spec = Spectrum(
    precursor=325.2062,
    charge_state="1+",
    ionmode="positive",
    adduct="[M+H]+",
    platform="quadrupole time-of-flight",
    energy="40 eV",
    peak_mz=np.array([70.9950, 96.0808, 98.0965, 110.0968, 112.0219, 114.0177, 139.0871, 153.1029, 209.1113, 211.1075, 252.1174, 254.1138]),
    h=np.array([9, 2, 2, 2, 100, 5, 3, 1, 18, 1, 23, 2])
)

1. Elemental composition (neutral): C16H28N4OS
2. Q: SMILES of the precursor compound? Cc1nc(CN2CCC(CNC(=O)NC(C)(C)C)CC2)cs1
3. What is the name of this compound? 3-tert-butyl-1-({1-[(2-methyl-1,3-thiazol-4-yl)methyl]piperidin-4-yl}methyl)urea
